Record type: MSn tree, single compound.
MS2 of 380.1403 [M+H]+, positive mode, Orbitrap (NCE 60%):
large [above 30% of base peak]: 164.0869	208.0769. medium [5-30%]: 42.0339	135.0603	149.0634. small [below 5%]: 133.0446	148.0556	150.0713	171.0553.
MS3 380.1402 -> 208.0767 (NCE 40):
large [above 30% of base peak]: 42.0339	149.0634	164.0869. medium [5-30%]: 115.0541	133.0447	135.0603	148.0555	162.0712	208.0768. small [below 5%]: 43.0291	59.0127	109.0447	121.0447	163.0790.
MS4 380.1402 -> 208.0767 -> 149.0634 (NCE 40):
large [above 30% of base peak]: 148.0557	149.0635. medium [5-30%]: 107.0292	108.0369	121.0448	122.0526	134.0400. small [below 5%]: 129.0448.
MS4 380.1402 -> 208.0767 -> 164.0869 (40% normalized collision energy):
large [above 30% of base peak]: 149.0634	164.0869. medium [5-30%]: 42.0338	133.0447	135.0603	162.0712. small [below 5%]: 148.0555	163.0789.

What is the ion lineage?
C21H19FN3O3+ -(C10H8N2O)-> C11H11FNO2+ -(C2H3O2)-> C9H8FN+
C21H19FN3O3+ -(C10H8N2O)-> C11H11FNO2+ -(CO2)-> C10H11FN+
{"formula": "C21H18FN3O3", "smiles": "COC(=O)N1CCc2ccc(F)cc2C1C(=O)Nc1cccc2cccnc12"}
